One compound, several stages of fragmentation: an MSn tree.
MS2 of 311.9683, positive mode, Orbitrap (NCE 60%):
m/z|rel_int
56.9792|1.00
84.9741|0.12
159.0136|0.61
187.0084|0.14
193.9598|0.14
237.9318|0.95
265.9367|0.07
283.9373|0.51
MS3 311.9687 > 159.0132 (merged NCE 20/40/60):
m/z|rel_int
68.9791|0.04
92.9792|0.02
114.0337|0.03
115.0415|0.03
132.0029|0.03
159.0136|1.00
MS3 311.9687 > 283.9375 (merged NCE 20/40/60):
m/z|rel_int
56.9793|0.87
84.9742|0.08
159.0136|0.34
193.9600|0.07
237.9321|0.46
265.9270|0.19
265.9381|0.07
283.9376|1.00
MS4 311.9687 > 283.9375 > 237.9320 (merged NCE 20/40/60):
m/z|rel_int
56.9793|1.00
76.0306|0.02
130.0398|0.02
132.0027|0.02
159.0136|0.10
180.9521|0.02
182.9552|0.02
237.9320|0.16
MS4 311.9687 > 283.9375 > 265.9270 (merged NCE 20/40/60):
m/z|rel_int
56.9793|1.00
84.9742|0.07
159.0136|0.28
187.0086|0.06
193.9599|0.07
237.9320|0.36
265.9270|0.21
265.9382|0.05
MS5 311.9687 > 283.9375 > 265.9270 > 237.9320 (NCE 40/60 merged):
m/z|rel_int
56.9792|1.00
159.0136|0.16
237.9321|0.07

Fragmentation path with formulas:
C12H11BrNO2S+ -(C3H6BrO2)-> C9H5NS+
C12H11BrNO2S+ -(C2H4)-> C10H7BrNO2S+ -(CH2O2)-> C9H5BrNS+
C12H11BrNO2S+ -(C2H4)-> C10H7BrNO2S+ -(H2O)-> C10H5BrNOS+ -(CO)-> C9H5BrNS+
ADDUCT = [M+H]+
FORMULA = C12H10BrNO2S
SMILES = CCOC(=O)c1csc(-c2ccccc2Br)n1
